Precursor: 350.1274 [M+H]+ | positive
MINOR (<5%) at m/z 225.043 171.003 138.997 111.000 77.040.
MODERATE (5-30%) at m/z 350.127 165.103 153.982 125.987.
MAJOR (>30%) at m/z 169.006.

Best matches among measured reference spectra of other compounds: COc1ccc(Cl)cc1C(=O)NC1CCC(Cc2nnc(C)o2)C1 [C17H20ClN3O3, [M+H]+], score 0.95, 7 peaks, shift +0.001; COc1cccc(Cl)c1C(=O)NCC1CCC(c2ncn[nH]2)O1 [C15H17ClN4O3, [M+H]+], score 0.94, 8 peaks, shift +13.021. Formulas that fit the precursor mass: C13H21F2N5S2 (-1.5 ppm), C17H20ClN3O3 (+2.3 ppm), C13H24ClF3NO2P (+4.6 ppm), C12H26ClF2N3S2 (-6.7 ppm), C15H19F4N3S (-9.9 ppm); 81 CHNOPSFCl formulas within 10 ppm. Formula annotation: C17H20ClN3O3. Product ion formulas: 169.006 C8H6ClO2+, 111.000 C6H4Cl+. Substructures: amide; methoxy; benzene ring; aryl chloride. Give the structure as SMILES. COc1cccc(Cl)c1C(=O)NC1CCC(Cc2nnc(C)o2)C1. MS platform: Bruker timsTOF Pro 2. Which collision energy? stepped 20/40/60 eV. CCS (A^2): 174.8.
